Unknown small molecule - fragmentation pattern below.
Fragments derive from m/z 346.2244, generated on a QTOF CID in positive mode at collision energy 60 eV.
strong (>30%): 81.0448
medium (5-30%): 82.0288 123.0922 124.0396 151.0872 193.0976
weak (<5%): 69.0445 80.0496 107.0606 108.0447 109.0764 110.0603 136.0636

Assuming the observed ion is [M+H]+, M is 346.2244 - 1.0073 = 345.2171 Da.
Of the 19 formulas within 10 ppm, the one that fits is C18H27N5O2 (+1.9 ppm, RDBE 8).
Fragment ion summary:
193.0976 C10H13N2O2+, loss of C8H15N3
151.0872 C8H11N2O+, loss of C10H17N3O
124.0396 C6H6NO2+, loss of C12H22N4
123.0922 C7H11N2+, loss of C11H17N3O2
82.0288 C4H4NO+, loss of C14H24N4O
81.0448 C4H5N2+, loss of C14H23N3O2
80.0496 C5H6N+, loss of C13H22N4O2
Here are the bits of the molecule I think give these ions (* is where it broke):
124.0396 *C(=O)c1c(C)noc1C
123.0922 *Cc1nccn1C(C)C
81.0448 *Cc1nccn1*
Annotation: Cc1noc(C)c1C(=O)N1CCCN(Cc2nccn2C(C)C)CC1, C18H27N5O2
